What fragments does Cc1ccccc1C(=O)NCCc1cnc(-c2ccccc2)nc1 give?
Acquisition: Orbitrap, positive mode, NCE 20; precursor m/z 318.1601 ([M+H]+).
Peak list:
small at m/z 215.1179.
medium at m/z 183.0915,119.0490.
large at m/z 318.1597.
